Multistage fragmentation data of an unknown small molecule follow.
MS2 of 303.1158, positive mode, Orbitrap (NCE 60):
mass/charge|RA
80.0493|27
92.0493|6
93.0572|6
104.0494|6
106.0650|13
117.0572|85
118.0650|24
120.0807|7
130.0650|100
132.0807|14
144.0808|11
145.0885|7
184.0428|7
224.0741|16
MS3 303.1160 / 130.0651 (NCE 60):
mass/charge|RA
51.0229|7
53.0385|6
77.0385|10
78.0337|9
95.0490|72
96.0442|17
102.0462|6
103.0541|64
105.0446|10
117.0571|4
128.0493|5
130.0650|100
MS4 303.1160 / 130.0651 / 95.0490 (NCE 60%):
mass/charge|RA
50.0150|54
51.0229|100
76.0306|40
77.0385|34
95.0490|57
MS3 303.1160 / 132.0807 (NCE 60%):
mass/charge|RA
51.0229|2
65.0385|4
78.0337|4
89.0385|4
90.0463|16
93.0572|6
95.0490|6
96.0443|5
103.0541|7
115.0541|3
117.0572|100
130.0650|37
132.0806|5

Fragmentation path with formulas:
C16H19N2O2S+, minus C7H11NO2S gives C9H8N+
C16H19N2O2S+, minus C7H9NO2S gives C9H10N+
What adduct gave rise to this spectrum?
[M+H]+
What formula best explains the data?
C16H18N2O2S
Resolved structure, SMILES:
C1CCN(c2ccccc2S(C)(=O)=O)C1c1cccnc1
